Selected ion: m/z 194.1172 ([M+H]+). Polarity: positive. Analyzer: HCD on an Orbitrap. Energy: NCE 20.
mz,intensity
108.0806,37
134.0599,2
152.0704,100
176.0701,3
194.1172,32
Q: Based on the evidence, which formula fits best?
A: C11H15NO2
Q: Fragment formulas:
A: 152.0704 C8H10NO2+, 108.0806 C7H10N+
Q: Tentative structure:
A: C(C)(C)Nc1cccc(C(=O)O)c1C
